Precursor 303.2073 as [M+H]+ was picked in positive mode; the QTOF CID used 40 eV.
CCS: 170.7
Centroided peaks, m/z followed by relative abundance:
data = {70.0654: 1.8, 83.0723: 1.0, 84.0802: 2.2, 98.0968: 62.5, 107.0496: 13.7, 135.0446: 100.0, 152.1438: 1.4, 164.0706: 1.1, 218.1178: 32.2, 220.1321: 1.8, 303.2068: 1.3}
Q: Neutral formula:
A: C18H26N2O2
Q: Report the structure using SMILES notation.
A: O=C(O)c1ccc(CN2CCC(CN3CCCCC3)C2)cc1
